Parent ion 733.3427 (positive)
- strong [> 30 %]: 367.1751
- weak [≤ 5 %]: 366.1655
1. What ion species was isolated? [2M+H]+
2. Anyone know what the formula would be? C18H21F3N4O
3. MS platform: Bruker timsTOF Pro 2
4. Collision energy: 20 eV
5. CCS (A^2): 262.9
